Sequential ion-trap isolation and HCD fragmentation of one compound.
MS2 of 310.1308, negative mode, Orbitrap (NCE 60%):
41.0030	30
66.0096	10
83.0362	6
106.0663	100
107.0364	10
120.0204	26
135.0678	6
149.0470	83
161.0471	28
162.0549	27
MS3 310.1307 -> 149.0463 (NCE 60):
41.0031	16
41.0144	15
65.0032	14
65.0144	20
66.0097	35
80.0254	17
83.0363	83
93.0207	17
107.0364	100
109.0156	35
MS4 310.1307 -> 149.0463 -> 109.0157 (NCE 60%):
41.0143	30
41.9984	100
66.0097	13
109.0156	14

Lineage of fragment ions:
C16H16N5O2- -(C10H11NO)-> C6H5N4O- -(C3H4)-> C3HN4O-
ADDUCT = [M-H]-
FORMULA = C16H17N5O2
SMILES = Cc1ccc(NC(=O)CCc2c(C)nc3nc[nH]n3c2=O)cc1
